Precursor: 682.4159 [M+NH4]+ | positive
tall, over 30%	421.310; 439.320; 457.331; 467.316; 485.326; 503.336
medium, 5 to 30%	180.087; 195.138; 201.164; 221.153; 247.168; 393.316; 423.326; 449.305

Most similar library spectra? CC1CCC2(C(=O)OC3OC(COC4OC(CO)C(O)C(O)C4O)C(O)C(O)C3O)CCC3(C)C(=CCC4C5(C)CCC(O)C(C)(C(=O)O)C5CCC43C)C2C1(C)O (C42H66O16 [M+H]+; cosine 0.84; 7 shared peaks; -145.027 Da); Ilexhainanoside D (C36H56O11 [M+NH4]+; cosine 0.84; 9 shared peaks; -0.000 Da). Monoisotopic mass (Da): 664.3823. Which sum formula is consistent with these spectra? C36H56O11. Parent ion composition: C36H60NO11+. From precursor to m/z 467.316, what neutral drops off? C6H17NO7. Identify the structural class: Terpene glycosides. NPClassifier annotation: Terpenoids > Triterpenoids. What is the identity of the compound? Ilexsaponin A1. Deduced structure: O=C(OC1OC(CO)C(O)C(O)C1O)C12CCC(C)C(C)(O)C1C1=CCC3C4(C)CCC(O)C(C)(C(=O)O)C4CCC3(C)C1(C)CC2. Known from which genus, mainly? Ilex. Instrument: Orbitrap ID-X. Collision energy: 20% (normalized).
